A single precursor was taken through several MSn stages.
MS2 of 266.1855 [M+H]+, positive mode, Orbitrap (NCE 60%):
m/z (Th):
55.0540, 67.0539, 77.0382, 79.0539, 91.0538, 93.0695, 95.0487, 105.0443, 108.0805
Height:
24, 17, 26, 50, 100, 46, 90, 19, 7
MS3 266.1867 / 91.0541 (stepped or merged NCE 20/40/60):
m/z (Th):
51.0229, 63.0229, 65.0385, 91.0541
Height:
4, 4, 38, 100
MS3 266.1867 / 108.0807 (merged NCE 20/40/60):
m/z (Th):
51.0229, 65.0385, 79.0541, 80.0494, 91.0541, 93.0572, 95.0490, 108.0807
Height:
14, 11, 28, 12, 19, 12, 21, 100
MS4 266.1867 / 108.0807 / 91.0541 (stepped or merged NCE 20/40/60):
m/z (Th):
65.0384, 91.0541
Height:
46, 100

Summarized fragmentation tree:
C14H24N3O2+, minus C7H17N3O2 gives C7H7+
C14H24N3O2+, minus C7H14N2O2 gives C7H10N+, minus H3N gives C7H7+
Q: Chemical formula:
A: C14H23N3O2
Q: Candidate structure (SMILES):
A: c1(N2CCC3(CC(OCC)C3)C2)nc(C(C)C)no1
